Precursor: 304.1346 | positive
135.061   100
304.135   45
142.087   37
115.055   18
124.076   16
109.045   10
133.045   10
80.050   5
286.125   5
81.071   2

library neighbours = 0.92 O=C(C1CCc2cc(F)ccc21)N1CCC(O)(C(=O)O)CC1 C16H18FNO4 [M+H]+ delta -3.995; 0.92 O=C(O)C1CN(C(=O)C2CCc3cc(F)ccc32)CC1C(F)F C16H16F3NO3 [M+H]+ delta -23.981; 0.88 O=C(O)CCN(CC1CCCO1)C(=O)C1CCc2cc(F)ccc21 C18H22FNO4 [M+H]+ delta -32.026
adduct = [M+H]+
formula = C17H18FNO3
fragments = 142.087 C7H12NO2+, 135.061 C9H8F+, 115.055 C9H7+
diagnostic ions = 109.045 = fluorobenzyl
smiles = O=C(O)C1CC2CCC1N2C(=O)C1CCc2cc(F)ccc21
name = 7-(5-fluoro-2,3-dihydro-1H-indene-1-carbonyl)-7-azabicyclo[2.2.1]heptane-2-carboxylic acid
instrument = Bruker timsTOF Pro 2
collision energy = stepped 20/40/60 eV
ccs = 164.4
